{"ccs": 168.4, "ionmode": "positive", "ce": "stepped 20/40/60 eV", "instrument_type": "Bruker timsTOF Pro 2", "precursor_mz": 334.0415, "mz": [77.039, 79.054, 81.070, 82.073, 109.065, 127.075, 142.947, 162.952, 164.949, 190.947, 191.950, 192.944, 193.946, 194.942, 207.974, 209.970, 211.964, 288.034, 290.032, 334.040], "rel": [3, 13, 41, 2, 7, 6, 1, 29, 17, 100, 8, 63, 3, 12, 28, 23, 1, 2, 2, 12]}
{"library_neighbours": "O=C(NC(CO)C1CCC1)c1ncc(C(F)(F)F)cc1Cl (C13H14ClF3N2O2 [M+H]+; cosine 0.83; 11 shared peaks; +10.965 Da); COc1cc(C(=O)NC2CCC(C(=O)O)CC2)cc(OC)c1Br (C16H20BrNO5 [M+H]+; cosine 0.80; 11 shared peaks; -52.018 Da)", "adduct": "[M+H]+", "formula": "C14H14Cl2FNO3", "diagnostic_ions": "77.039 = phenyl", "smiles": "O=C(NC1CCC(C(=O)O)CC1)c1cc(F)c(Cl)cc1Cl"}
